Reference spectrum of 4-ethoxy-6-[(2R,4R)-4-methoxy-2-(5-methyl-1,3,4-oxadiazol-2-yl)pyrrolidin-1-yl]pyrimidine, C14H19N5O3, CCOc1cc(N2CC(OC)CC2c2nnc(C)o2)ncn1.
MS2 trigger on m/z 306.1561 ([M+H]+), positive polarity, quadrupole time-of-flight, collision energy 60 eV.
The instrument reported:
162.0671 = 100 "C8H8N3O+", 118.0294 = 61 "C7H4NO+", 135.0562 = 31 "C7H7N2O+", 95.0248 = 15 "C4H3N2O+", 92.0503 = 15, 119.0611 = 11 "C7H7N2+", 71.0250 = 9 "C2H3N2O+", 68.0506 = 9 "C4H6N+", 144.0566 = 7 "C8H6N3+", 93.0470 = 7 "C5H5N2+", 96.0452 = 6 "C5H6NO+", 124.0399 = 6 "C6H6NO2+"
CCS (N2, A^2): 169.6
